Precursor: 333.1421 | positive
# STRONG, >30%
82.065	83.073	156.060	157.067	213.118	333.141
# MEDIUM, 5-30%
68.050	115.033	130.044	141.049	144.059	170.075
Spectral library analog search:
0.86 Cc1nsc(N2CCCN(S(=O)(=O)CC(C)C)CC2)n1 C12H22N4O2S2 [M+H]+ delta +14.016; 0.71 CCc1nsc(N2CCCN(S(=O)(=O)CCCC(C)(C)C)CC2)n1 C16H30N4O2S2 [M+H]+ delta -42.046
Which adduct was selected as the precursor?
[M+H]+
What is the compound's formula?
C13H24N4O2S2
Determine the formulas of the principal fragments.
213.118 C9H17N4S+, 156.060 C6H10N3S+, 83.073 C5H9N+, 82.065 C5H8N+, 68.050 C4H6N+
rdbe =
4
Output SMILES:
CCCCS(=O)(=O)N1CCCN(c2nc(CC)ns2)CC1
Which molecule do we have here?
1-(butane-1-sulfonyl)-4-(3-ethyl-1,2,4-thiadiazol-5-yl)-1,4-diazepane
Instrument:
Bruker timsTOF Pro 2
Collision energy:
40 eV
Collision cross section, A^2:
171.4
